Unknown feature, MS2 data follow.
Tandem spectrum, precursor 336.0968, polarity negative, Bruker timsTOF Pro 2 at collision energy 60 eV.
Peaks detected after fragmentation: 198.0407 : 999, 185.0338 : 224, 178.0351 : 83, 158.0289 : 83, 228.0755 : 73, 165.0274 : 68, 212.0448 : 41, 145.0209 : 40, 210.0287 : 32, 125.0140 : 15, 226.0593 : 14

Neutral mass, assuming [M-H]-: 336.0968 + 1.0073 = 337.1041 Da.
Neutral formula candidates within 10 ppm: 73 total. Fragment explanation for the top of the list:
C16H14F3N3O2 +0.8 ppm, 100%
C14H11N9O2 +1.5 ppm, 100%
C11H12FN9O3 -1.9 ppm, 100%
C14H19N5OS2 +2.9 ppm, 100%
Fragment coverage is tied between C16H14F3N3O2 and C14H11N9O2; the assignment is C16H14F3N3O2 (+0.8 ppm, RDBE 10).
Breaking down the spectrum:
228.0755 C10H9F3N3-, loss of C6H4O2
198.0407 C9H5F3N2-, loss of C7H8NO2
185.0338 C8H4F3N2-, loss of C8H9NO2
178.0351 C9H4F2N2-, loss of C7H9FNO2
158.0289 C9H3FN2-, loss of C7H10F2NO2
Interpreted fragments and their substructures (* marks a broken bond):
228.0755 *N(C)Cc1nc2cc(C(F)(F)F)ccc2[nH]1
198.0407 *Cc1nc2cc(C(F)(F)F)ccc2[nH]1
185.0338 *c1nc2cc(C(F)(F)F)ccc2[nH]1
Here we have 2-(furan-3-yl)-N-methyl-N-{[5-(trifluoromethyl)-1H-1,3-benzodiazol-2-yl]methyl}acetamide, C16H14F3N3O2, whose SMILES is [nH]1c(CN(C)C(=O)Cc2ccoc2)nc2cc(C(F)(F)F)ccc12.
